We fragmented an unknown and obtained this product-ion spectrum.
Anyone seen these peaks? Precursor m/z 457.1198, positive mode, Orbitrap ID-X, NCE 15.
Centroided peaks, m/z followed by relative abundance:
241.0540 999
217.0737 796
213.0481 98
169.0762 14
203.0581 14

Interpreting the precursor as [M+H]+ gives M = 457.1198 - 1.0073, i.e. 456.1125 Da.
How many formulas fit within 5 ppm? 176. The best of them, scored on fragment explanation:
C17H19F3N8S2 -0.2 ppm, 100%
C17H20N4O11 -0.7 ppm, 100%
C21H21ClN6O2S -2.2 ppm, 100%
Fragments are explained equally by C21H21ClN6O2S and C17H20N4O11; identified formula C21H21ClN6O2S (-2.2 ppm, RDBE 14).
Which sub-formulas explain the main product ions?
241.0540 C12H9N4S+, loss of C9H13ClN2O2
217.0737 C9H14ClN2O2+, loss of C12H8N4S
213.0481 C12H9N2S+, loss of C9H13ClN4O2
Parts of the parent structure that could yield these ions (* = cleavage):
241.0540 *Cc1ccc(-c2ccccc2-c2nn[nH]n2)s1
217.0737 *n1c(CCCC)nc(Cl)c1C(=O)OC
With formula C21H21ClN6O2S, the structure that explains the spectrum is CCCCc1nc(Cl)c(C(=O)OC)n1Cc1ccc(-c2ccccc2-c2nn[nH]n2)s1.
